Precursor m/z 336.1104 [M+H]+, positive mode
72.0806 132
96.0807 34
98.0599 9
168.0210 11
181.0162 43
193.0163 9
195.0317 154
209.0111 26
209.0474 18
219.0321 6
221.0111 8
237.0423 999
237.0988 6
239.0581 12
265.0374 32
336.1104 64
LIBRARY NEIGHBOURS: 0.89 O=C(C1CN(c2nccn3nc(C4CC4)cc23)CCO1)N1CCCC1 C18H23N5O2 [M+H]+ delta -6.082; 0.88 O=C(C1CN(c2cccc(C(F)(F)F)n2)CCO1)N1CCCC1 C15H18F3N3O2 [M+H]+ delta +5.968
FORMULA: C16H18ClN3O3
FRAGMENTS: 265.0374 C12H10ClN2O3+; 237.0423 C11H10ClN2O2+; 195.0317 C9H8ClN2O+; 181.0162 C8H6ClN2O+; 96.0807 C6H10N+; 72.0806 C4H10N+
SMILES: C1CN(c2nc3cc(Cl)ccc3o2)CC(C(=O)N2CCCC2)O1
NAME: 5-chloro-2-[2-(pyrrolidine-1-carbonyl)morpholin-4-yl]-1,3-benzoxazole
INSTRUMENT: Orbitrap ID-X
COLLISION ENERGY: 45% (normalized)
